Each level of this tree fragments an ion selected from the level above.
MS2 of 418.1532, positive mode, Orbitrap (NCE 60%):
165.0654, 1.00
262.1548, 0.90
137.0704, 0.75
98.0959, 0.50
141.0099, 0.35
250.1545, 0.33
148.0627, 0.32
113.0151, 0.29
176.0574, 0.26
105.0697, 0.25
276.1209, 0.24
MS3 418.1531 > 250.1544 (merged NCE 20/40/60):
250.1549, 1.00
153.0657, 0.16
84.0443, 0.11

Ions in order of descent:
C21H25ClN3O4+ -(C8H5ClO2)-> C13H20N3O2+
Question: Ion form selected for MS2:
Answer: [M+H]+
Question: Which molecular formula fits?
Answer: C21H24ClN3O4
Question: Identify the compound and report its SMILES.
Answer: C1CN(C(=O)c2cc(NC(=O)COc3ccc(Cl)cc3)c(=O)n(C)c2)CCC1C
